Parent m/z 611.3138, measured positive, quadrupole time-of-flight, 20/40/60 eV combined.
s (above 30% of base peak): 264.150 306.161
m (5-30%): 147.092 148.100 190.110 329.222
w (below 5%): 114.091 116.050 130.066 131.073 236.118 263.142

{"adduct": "[2M+H]+", "formula": "C19H19N3O", "smiles": "CC(=O)N1CCCN(Cc2cccc(C#N)c2)c2ccccc21"}
